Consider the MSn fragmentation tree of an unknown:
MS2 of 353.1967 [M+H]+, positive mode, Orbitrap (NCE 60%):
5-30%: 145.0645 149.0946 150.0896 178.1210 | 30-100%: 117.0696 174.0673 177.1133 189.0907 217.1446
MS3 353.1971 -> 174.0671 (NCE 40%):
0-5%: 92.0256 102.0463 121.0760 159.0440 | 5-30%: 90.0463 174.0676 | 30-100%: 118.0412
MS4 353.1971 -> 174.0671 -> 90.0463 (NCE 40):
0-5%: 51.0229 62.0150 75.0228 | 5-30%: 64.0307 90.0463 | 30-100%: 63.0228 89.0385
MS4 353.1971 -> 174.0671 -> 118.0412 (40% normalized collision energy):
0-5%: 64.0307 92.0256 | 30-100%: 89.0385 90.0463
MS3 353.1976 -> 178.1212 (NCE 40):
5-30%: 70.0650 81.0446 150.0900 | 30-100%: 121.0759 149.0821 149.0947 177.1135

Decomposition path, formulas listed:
C20H25N4O2+ -(C11H11O2)-> C9H14N4+
FORMULA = C20H24N4O2
SMILES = c1nc(N2CCCC2)cc(N2CCCC2c2ccc3c(c2)OCCO3)n1
